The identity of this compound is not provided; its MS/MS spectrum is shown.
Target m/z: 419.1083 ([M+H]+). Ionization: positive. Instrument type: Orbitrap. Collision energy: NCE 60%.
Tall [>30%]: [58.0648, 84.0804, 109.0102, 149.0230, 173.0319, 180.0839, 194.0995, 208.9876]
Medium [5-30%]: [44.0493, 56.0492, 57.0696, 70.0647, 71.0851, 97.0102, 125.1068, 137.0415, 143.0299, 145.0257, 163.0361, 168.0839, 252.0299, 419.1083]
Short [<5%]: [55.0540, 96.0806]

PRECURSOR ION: C18H22F3N2O2S2+
DIAGNOSTIC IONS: 84.0804 = tetrahydropyridinium (piperidine type)
FORMULA: C18H21F3N2O2S2
RDBE: 8
GROUPS: tertiary amine; sulfonamide; benzene ring; piperidine; thiophene; trifluoromethyl
SMILES: O=S(=O)(NCCN1CCC(c2cccs2)CC1)c1ccc(C(F)(F)F)cc1
